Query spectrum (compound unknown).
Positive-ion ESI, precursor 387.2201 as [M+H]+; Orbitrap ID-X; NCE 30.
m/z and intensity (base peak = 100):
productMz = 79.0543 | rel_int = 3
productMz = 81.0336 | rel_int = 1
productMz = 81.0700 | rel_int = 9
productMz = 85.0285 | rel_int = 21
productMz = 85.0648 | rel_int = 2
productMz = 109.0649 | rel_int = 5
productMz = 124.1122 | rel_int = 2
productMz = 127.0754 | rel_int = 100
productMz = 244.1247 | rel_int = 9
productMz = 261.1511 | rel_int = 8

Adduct [M+H]+ -> M = 387.2201 - 1.0073 = 386.2128 Da
Of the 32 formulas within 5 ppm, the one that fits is C21H27FN4O2 (+2.6 ppm, RDBE 10).
Product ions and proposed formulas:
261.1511 C14H18FN4+, loss of C7H10O2
244.1247 C14H15FN3+, loss of C7H13NO2
127.0754 C7H11O2+, loss of C14H17FN4
85.0285 C4H5O2+, loss of C17H23FN4
81.0700 C6H9+, loss of C15H19FN4O2
Note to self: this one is N#Cc1cnc(N2CCC(C3(NC(=O)CCC4CCCO4)CC3)CC2)c(F)c1, C21H27FN4O2.
